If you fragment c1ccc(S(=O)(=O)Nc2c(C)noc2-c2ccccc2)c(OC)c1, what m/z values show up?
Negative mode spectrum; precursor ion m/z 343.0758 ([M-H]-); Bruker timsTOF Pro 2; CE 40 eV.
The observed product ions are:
> 30 %: 77.0403 [C6H5-], 107.0507 [C7H7O-], 171.0127 [C7H7O3S-]. 5–30 %: 105.0353 [C7H5O-].
CCS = 170.6
